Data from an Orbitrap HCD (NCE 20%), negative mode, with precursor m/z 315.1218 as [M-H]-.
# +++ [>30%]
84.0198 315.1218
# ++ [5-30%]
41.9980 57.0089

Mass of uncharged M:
316.1284
Formulas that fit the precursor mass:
C9H19F3N6OS (-0.8 ppm), C11H17FN6O4 (-1.4 ppm), C14H16N6O3 (+2.2 ppm), C12H18F2N6S (+2.9 ppm); 24 CHNOPSFCl formulas within 5 ppm
Give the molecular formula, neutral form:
C14H16N6O3
Product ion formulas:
84.0198 C2H2N3O-; 41.9980 CNO-
Substructure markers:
41.9980 = cyanate
Does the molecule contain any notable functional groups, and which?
amide, aniline nitrogen, benzene ring, morpholine
Annotation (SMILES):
N(=Cc1ccc(N2CCOCC2)cc1)NC(=O)c1nonc1N
